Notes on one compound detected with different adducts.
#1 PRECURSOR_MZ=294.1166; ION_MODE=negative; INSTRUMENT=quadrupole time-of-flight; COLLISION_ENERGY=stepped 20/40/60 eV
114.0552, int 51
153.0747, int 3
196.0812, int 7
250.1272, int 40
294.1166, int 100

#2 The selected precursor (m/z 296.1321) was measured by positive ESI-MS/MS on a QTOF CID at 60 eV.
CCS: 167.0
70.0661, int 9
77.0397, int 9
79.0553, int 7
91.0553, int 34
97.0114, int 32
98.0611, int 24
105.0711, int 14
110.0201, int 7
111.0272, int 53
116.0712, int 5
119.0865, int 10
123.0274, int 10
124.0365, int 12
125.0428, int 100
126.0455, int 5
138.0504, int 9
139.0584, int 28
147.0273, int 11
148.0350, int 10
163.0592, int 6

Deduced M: 295.1239 from 294.1166 as [M-H]-, 295.1248 from 296.1321 as [M+H]+.
formula	C15H21NO3S
fragments	from the [M-H]- precursor, 250.1272 C14H20NOS-, 196.0812 C10H14NOS-, 153.0747 C9H13S-, 114.0552 C5H8NO2-
smiles	Cc1cc(CCCC(=O)N2CCC(C(=O)O)C2)c(C)s1
